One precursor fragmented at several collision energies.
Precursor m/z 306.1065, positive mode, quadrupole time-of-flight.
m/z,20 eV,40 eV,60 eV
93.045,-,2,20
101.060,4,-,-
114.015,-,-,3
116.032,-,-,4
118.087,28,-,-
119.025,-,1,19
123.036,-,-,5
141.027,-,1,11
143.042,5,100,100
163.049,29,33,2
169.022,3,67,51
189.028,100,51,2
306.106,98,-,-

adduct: [M+H]+
fragments: 189.028 C7H4F3N2O+; 163.049 C6H6F3N2+; 118.087 C5H12NO2+; 93.045 C5H5N2+
formula: C12H14F3N3O3
smiles: c1cc(C(F)(F)F)ncc1NC(=O)NC1(CO)CCOC1
